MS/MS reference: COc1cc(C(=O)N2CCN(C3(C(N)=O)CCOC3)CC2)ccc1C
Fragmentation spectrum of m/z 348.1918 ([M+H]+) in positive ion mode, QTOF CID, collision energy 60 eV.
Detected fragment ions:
91.0548   100, 149.0601   37, 121.0651   35, 77.0392   25, 106.0417   13, 105.0337   7, 93.0703   4, 65.0396   2
Collision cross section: 190.1
